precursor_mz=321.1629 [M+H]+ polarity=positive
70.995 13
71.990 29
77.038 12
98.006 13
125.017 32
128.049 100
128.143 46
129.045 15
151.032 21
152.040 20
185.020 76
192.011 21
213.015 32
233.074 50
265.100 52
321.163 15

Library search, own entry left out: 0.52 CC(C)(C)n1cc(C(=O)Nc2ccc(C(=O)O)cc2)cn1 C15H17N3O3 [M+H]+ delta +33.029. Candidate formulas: C16H26ClFO3 (+0.5 ppm), C17H24N2O2S (-0.7 ppm), C11H23F3N2O5 (-0.9 ppm), C25H20 (-2.7 ppm), C10H21FN8OS (+4.1 ppm); 15 CHNOPSFCl formulas within 5 ppm. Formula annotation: C17H24N2O2S. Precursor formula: C17H25N2O2S+. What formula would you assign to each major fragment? 265.100 C13H17N2O2S+; 233.074 C12H13N2OS+; 192.011 C9H6NO2S+; 128.143 C8H18N+; 128.049 C9H6N+. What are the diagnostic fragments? 77.038 = phenyl. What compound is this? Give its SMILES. CCCCN(CCCC)S(=O)(=O)c1cccc2cccnc12. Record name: N,N-dibutyl-8-quinolinesulfonamide. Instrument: Orbitrap ID-X, MSn scans merged into one pseudo-MS2. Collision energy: NCE 20/30/40/60 merged.
